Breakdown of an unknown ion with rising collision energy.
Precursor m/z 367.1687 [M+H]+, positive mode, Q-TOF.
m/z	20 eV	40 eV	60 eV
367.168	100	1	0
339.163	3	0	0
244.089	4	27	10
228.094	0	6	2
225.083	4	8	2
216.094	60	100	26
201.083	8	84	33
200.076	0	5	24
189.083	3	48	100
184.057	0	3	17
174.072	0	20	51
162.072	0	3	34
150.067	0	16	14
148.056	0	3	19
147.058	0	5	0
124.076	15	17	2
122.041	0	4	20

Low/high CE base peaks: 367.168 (C19H20FN6O+) / 189.083 (C11H10FN2+).
Fragments	244.089 C13H11FN3O+, 216.094 C12H11FN3+, 201.083 C12H10FN2+, 200.076 C12H9FN2+, 189.083 C11H10FN2+, 184.057 C12H7FN+, 174.072 C11H9FN+, 150.067 C7H8N3O+
Formula	C19H19FN6O
Smiles	O=C(c1cn(C2CCC2)nn1)N1CCc2c(ncn2-c2ccc(F)cc2)C1
